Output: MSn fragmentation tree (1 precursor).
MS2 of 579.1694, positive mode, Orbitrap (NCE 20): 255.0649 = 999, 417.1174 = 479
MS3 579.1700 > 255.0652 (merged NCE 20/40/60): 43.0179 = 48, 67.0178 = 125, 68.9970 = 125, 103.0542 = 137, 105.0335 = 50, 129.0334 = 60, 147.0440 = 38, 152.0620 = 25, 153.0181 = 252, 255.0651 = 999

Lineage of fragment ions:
C27H31O14+ -(C12H20O10)-> C15H11O4+
In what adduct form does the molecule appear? [M+H]+. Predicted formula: C27H30O14. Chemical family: Phenylpropanoids and polyketides > Flavonoids. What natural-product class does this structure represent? Shikimates and Phenylpropanoids / Flavonoids / Flavones. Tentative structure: O=c1cc(-c2ccccc2)oc2cc(OC3OC(COC4OC(CO)C(O)C(O)C4O)C(O)C(O)C3O)cc(O)c12. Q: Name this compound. Chrysin 7-O-beta-gentiobioside.
